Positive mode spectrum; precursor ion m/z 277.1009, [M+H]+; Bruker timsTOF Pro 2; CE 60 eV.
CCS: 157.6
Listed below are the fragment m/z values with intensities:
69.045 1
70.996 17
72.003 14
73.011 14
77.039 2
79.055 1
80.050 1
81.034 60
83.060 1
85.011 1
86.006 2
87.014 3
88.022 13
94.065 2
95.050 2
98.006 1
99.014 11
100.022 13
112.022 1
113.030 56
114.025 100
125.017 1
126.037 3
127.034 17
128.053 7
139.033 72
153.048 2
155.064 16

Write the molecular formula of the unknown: C14H16N2O2S. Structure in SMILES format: Cc1csc(N(C(=O)CCc2ccco2)C2CC2)n1.
